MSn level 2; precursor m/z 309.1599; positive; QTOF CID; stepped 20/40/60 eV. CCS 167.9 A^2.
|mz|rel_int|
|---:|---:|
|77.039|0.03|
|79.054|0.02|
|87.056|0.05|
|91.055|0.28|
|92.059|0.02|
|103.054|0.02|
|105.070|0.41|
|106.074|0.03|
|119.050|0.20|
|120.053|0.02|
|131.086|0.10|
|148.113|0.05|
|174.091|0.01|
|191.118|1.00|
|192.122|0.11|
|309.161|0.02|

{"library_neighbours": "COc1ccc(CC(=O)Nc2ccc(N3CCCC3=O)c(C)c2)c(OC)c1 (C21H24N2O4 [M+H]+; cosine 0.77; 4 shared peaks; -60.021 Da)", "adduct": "[M+H]+", "formula": "C19H20N2O2", "smiles": "O=C(NC1COc2ccccc21)N1CCCc2ccccc2C1"}
